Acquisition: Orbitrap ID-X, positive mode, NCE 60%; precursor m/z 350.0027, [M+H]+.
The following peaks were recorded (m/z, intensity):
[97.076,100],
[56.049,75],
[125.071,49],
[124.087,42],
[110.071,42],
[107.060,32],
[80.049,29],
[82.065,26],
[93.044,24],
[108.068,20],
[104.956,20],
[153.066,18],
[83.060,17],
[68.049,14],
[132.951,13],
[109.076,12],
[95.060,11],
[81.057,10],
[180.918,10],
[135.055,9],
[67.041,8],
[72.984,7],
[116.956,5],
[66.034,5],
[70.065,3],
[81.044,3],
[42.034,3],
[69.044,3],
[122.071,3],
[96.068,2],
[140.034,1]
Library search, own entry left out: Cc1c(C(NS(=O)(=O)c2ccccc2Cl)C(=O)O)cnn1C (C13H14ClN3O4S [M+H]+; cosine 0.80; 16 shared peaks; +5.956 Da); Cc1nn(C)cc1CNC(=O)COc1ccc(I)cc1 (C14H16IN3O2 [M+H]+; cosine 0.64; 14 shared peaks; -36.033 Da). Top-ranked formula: C11H12ClN3O4S2. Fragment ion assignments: 125.071 C6H9N2O+; 124.087 C6H10N3+; 110.071 C5H8N3+; 107.060 C6H7N2+; 97.076 C5H9N2+. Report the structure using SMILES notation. Cc1c(C(NS(=O)(=O)c2ccc(Cl)s2)C(=O)O)cnn1C.
